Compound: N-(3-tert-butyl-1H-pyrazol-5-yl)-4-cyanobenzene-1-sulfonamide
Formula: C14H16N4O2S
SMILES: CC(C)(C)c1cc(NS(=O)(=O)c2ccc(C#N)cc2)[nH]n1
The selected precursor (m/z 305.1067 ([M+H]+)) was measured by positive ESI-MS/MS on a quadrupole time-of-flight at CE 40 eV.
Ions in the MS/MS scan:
INTENSE, over 30% at m/z 124.088 [C6H10N3+].
MODERATE, 5 to 30% at m/z 138.103 [C7H12N3+] / 139.111 / 156.056 / 183.067.
FAINT, up to 5% at m/z 94.066 [C6H8N+] / 96.057 / 108.082 [C7H10N+].
